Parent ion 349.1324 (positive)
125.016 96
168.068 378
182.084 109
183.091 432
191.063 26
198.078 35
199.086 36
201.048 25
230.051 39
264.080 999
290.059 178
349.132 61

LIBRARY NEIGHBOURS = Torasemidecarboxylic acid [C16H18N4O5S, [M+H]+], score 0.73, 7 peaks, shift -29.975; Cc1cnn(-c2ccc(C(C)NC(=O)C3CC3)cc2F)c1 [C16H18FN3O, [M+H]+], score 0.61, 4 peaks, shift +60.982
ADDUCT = [M+H]+
NEUTRAL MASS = 348.1256
CANDIDATE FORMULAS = C16H20N4O3S (-1.4 ppm), C11H23F3N4OS2 (-4.1 ppm), C16H17FN4O4 (+5.0 ppm); 43 CHNOPSFCl formulas within 5 ppm
FORMULA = C16H20N4O3S
FRAGMENTS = 290.059 C13H12N3O3S+; 264.080 C12H14N3O2S+; 230.051 C12H10N2OS+; 183.091 C12H11N2+
RDBE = 9
CLASS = Pyridines and derivatives / Pyridinesulfonamides
NAME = Torasemide
SMILES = Cc1cccc(Nc2ccncc2S(=O)(=O)NC(=O)NC(C)C)c1
INSTRUMENT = Orbitrap ID-X
COLLISION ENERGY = NCE 15/20/60 merged
